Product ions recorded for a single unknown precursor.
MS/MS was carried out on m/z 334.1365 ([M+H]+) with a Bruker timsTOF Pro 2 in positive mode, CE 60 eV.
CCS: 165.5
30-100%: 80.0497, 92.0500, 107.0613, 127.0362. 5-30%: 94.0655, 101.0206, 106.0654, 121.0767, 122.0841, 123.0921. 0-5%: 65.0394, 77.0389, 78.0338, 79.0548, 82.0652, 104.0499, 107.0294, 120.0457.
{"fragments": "127.0362 C7H5F2+; 92.0500 C6H6N+; 80.0497 C5H6N+", "formula": "C17H17F2N3O2", "rdbe": "10", "smiles": "CN(Cc1ccncc1)C(=O)CNC(=O)Cc1ccc(F)c(F)c1"}
